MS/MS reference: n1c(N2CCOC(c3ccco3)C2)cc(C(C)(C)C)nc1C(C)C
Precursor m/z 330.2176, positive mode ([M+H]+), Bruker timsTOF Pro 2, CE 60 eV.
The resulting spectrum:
    Peak m/z       Height   Annotation
     148.091            5
     176.119           28    C10H14N3+
     190.134           42    C11H16N3+
     191.142           18
     192.151            7    C11H18N3+
     204.150           30    C12H18N3+
     206.166           13    C12H20N3+
     218.166            9    C13H20N3+
     298.156            8
     299.163            5  C17H21N3O2+
     300.172           22  C17H22N3O2+
     314.187          100  C18H24N3O2+
